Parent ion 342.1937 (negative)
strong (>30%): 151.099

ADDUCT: [M-H]-
FORMULA: C18H25N5O2
PRECURSOR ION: C18H24N5O2-
RDBE: 9
SMILES: COc1ccc(C)cc1C(C)NC(=O)N1CCC(c2nnc[nH]2)CC1
INSTRUMENT: Bruker timsTOF Pro 2
COLLISION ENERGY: 20 eV
CCS: 187.6
